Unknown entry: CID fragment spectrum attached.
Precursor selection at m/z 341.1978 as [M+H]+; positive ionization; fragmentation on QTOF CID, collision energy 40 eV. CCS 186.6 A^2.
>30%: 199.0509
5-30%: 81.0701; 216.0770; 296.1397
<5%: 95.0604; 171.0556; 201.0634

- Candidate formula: C19H24N4O2
- In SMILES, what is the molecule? CN(C)C1(CNC(=O)c2cccnc2Oc2cccnc2)CCCC1
